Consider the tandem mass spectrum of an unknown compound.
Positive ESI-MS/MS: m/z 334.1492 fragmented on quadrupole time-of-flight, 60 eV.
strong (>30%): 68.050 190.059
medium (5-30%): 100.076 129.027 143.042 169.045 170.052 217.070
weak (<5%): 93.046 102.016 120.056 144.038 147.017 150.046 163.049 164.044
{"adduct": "[M+H]+", "formula": "C13H18F3N5O2", "smiles": "COC1CNC(C(=O)NCCNc2nccc(C(F)(F)F)n2)C1"}
